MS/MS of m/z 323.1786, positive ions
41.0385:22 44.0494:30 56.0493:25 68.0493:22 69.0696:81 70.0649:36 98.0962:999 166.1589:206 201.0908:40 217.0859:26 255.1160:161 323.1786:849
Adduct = [M+H]+
Candidate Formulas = C17H26N2O2S (-0.5 ppm), C14H24F2N2O4 (+2.8 ppm), C18H27O3P (+4.8 ppm); 14 CHNOPSFCl formulas within 5 ppm
Formula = C17H26N2O2S
Fragments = 255.1160 C12H19N2O2S+; 166.1589 C11H20N+; 98.0962 C6H12N+; 70.0649 C4H8N+; 69.0696 C5H9+
Groups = tertiary amine, sulfonamide, benzene ring, piperidine
Smiles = O=S(=O)(NCC1CCN(C2CCCC2)CC1)c1ccccc1
Instrument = Orbitrap ID-X, MSn scans merged into one pseudo-MS2
Collision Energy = merged NCE 20/40/45/60
